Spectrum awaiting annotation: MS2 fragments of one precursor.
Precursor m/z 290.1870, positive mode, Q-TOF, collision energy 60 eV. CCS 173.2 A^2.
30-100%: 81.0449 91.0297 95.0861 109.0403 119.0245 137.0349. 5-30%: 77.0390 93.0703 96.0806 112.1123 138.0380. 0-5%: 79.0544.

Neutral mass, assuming [M+H]+: 290.1870 - 1.0073 = 289.1797 Da.
9 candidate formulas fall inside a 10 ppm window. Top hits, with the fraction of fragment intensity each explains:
C9H23N9S 0.0 ppm, 25%
C16H23N3O2 +2.4 ppm, 89%
C11H24ClN7 +5.4 ppm, 55%
C9H20FN9O +7.7 ppm, 25%
Fragment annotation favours C16H23N3O2, with a +2.4 ppm error and RDBE of 7.
Fragment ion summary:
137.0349 C6H5N2O2+, loss of C10H19N
119.0245 C6H3N2O+, loss of C10H21NO
109.0403 C5H5N2O+, loss of C11H19NO
95.0861 C7H11+, loss of C9H13N3O2
93.0703 C7H9+, loss of C9H15N3O2
91.0297 C5H3N2+, loss of C11H21NO2
81.0449 C4H5N2+, loss of C12H19NO2
Fragment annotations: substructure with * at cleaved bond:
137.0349 *Oc1ncccc1NC(*)=O
119.0245 *C(=O)Nc1cccnc1*
109.0403 *Nc1cccnc1O*
95.0861 *CCCC1(C*)CC1
Structure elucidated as CC(C)Oc1ncccc1NC(=O)N1CCCC2(CC2)C1; its formula is C16H23N3O2.
